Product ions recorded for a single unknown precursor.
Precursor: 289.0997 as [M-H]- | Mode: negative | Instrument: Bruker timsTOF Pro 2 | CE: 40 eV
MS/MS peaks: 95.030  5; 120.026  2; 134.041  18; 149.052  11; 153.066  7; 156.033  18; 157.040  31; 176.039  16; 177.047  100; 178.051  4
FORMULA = C15H15FN2O3
GROUPS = amide; benzene ring; aryl fluoride
SMILES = C1COCCC1C(=O)Nc1nc(-c2ccccc2F)co1
